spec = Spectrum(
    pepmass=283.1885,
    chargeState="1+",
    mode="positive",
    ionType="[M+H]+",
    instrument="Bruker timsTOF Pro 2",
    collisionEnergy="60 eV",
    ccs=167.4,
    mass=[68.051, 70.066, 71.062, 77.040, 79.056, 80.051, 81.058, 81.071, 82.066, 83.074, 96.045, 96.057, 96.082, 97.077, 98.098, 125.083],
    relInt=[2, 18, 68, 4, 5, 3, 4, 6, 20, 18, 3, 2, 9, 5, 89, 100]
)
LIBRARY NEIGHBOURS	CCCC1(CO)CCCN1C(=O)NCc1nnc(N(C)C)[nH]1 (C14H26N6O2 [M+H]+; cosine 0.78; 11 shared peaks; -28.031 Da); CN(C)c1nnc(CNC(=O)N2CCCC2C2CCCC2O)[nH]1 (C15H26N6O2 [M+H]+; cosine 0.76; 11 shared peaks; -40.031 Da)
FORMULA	C12H22N6O2
FRAGMENTS	125.083 C5H9N4+; 98.098 C6H12N+; 82.066 C5H8N+; 71.062 C3H7N2+; 70.066 C4H8N+
SMILES	CN(C)c1nnc(CNC(=O)N2CCCC(C)(O)C2)[nH]1
